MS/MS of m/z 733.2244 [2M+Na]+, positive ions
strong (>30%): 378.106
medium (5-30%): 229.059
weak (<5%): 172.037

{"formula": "C18H17N3O5", "fragments": "378.106 C18H17N3NaO5+", "rdbe": "12", "groups": "amide; methoxy; benzene ring", "smiles": "COc1ccc(OCC(=O)Nc2nonc2-c2ccc(OC)cc2)cc1", "instrument": "Bruker timsTOF Pro 2", "collision_energy": "stepped 20/40/60 eV", "ccs": "280.5"}
